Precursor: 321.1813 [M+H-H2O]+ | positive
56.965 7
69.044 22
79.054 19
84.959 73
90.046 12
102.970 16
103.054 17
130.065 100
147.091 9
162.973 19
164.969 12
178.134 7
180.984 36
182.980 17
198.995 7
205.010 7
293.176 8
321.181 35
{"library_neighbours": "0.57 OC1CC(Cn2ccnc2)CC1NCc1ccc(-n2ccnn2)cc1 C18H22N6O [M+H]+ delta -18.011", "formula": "C18H22N6O", "fragments": "130.065 C9H8N+, 103.054 C8H7+, 90.046 C7H6+, 79.054 C6H7+, 69.044 C3H5N2+", "rdbe": "11", "smiles": "OC1CC(Cn2cccn2)CC1NCc1ccc(-n2ccnn2)cc1", "instrument": "Orbitrap ID-X", "collision_energy": "stepped or merged NCE 20/30/60"}
